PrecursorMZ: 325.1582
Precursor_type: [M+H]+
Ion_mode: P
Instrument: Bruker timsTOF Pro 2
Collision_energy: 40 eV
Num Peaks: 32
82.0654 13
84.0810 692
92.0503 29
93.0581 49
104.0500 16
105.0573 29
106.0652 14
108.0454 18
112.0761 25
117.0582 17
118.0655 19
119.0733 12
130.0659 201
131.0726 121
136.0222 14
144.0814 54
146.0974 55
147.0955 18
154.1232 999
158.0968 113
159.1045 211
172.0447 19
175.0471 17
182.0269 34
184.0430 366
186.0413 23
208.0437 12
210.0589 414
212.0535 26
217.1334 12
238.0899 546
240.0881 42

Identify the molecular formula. C16H24N2O3S
SMILES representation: CC(C)C(=O)NC1CCCN(c2ccccc2S(C)(=O)=O)C1
